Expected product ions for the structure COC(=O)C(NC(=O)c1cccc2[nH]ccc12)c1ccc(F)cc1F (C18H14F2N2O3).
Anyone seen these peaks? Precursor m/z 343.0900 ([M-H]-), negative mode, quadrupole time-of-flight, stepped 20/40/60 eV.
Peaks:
115.0425, 13 "C8H5N-"
138.0147, 6 "C7H2F2N-"
141.0462, 56 "C9H5N2-"
169.0406, 8 "C10H5N2O-"
176.0141, 6
243.0556, 7 "C16H7N2O-"
263.0632, 26
266.0672, 17
267.0741, 44 "C16H9F2N2-"
291.0582, 65
311.0643, 100 "C17H9F2N2O2-"
323.0843, 26 "C18H12FN2O3-"
343.0904, 84 "C18H13F2N2O3-"
CCS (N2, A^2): 181.1
